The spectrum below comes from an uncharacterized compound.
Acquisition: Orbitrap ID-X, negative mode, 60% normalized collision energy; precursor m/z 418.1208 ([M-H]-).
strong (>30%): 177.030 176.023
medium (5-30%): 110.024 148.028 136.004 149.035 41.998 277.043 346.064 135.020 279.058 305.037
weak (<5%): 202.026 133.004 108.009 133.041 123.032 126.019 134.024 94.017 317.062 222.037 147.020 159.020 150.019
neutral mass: 419.1293
precursor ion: C20H18F2N3O5-
formula: C20H19F2N3O5
class: Organoheterocyclic compounds > Pyridines and derivatives > Pyridinecarboxylic acids and derivatives
name: Dolutegravir
smiles: CC1CCOC2Cn3cc(C(=O)NCc4ccc(F)cc4F)c(=O)c(O)c3C(=O)N12
